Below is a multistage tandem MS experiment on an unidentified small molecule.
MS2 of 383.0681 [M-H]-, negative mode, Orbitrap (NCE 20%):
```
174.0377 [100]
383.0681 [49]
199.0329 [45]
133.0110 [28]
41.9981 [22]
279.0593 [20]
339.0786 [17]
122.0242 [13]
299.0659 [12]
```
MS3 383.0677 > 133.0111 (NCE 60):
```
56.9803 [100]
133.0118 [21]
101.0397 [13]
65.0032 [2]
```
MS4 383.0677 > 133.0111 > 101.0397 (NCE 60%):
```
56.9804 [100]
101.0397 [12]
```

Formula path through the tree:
C17H14F3N2O3S- -(C12H11FN2OS)-> C5H3F2O2-
1. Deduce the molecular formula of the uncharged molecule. C17H15F3N2O3S
2. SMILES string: Cc1nc(-c2ccccc2)c(C(=O)N2CC(C(=O)O)C(C(F)(F)F)C2)s1
